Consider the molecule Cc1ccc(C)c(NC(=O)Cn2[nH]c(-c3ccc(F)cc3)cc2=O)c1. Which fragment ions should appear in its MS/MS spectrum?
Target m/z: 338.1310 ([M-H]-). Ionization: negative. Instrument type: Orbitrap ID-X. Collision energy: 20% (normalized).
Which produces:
strong (>30%): 338.131
medium (5-30%): 217.041
weak (<5%): 189.047
